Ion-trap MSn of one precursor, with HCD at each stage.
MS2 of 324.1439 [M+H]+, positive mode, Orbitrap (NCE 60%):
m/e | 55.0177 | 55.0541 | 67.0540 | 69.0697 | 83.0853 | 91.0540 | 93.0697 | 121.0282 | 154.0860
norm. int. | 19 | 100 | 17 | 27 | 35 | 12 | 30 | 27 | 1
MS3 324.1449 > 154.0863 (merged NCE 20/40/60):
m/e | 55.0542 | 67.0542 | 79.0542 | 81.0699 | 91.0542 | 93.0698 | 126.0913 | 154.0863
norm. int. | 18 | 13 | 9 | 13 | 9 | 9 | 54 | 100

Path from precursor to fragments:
C16H22NO6+ -(C8H10O4)-> C8H12NO2+
Question: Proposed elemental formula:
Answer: C16H21NO6
Question: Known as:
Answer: Remetinostat
Question: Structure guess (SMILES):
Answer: COC(=O)c1ccc(OC(=O)CCCCCCC(=O)NO)cc1
